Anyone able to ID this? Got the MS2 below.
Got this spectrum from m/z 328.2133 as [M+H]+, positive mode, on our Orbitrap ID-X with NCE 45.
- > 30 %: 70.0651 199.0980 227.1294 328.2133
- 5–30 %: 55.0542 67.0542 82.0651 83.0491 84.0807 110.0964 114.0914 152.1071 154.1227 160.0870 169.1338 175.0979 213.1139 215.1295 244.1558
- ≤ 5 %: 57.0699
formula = C18H25N5O
smiles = c1cn2nc(C3CC3)cc2c(NC2CCN(C3CCOCC3)C2)n1
